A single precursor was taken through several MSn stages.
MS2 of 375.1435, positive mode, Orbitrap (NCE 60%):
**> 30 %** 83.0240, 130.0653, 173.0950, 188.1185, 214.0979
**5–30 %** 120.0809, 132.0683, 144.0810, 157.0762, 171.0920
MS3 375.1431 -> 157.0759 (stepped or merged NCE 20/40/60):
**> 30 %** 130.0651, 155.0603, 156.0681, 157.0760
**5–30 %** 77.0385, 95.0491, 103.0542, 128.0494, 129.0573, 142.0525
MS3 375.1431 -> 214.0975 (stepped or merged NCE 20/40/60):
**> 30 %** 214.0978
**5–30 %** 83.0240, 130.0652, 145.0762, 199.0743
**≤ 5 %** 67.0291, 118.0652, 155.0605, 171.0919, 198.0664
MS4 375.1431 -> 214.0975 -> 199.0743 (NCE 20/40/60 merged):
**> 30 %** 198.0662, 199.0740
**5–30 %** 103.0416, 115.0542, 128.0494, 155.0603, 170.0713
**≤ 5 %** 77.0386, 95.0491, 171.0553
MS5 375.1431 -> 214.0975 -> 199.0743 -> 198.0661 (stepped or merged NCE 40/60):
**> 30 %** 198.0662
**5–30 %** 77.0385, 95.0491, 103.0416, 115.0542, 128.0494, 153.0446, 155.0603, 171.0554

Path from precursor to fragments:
C19H18F3N4O+ -(C9H9F3N2O)-> C10H9N2+
C19H18F3N4O+ -(C7H6F3N)-> C12H12N3O+ -(CH3)-> C11H9N3O+ -(H)-> C11H8N3O+
adduct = [M+H]+
formula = C19H17F3N4O
smiles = Cc1nn(C)c(NC(=O)NCc2cc(F)c(F)c(F)c2)c1-c1ccccc1
name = 3-(1,3-dimethyl-4-phenyl-1H-pyrazol-5-yl)-1-[(3,4,5-trifluorophenyl)methyl]urea
